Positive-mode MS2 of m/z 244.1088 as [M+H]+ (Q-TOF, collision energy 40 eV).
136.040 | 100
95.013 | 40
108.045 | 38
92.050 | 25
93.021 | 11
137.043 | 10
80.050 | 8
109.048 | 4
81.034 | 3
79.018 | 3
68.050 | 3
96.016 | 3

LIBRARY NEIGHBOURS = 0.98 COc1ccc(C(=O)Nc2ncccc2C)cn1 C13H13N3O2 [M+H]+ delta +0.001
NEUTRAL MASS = 243.1008
FORMULA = C13H13N3O2
SMILES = COc1ccc(C(=O)Nc2cccc(C)n2)cn1
